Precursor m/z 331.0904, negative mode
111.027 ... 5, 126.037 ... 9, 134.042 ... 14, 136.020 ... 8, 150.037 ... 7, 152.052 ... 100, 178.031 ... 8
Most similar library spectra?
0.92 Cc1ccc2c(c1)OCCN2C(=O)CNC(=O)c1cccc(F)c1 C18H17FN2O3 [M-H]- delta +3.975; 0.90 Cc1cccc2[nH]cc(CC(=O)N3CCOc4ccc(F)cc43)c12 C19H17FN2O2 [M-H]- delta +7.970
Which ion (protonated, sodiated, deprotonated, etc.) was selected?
[M-H]-
Monoisotopic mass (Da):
332.0972
What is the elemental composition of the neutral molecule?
C17H14F2N2O3
Q: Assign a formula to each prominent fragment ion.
152.052 C8H7FNO-; 134.042 C8H5FN-; 126.037 C6H5FNO-
Report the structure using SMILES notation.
O=C(NCC(=O)N1CCOc2cc(F)ccc21)c1cccc(F)c1
So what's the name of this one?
3-fluoro-N-[2-(7-fluoro-3,4-dihydro-2H-1,4-benzoxazin-4-yl)-2-oxoethyl]benzamide
Instrument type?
Bruker timsTOF Pro 2
Collision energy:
40 eV
Collision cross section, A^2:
173.0
